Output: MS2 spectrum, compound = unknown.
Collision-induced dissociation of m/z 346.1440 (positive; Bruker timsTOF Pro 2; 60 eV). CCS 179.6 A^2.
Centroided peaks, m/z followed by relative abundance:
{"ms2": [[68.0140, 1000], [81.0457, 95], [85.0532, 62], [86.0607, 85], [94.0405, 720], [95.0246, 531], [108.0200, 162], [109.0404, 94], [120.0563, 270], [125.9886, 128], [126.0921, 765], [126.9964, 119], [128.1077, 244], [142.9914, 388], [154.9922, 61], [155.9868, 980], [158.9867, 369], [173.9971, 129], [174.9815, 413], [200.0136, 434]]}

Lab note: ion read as [M+H]+, so M = 346.1440 - 1.0073 = 345.1367 Da.
Of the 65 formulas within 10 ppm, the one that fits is C14H23N3O5S (+2.6 ppm, RDBE 5).
Fragment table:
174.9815 C4H3N2O4S+, loss of C10H21NO
158.9867 C4H3N2O3S+, loss of C10H21NO2
155.9868 C4H2N3O2S+, loss of C10H22O3
142.9914 C4H3N2O2S+, loss of C10H21NO3
128.1077 C7H14NO+, loss of C7H10N2O4S
126.0921 C7H12NO+, loss of C7H12N2O4S
95.0246 C4H3N2O+, loss of C10H21NO4S
The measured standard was ethyl 5-[(2-tert-butylmorpholin-4-yl)sulfonyl]-1H-pyrazole-4-carboxylate (C14H23N3O5S), SMILES CC(C)(C)C1CN(S(=O)(=O)c2[nH]ncc2C(=O)OCC)CCO1.
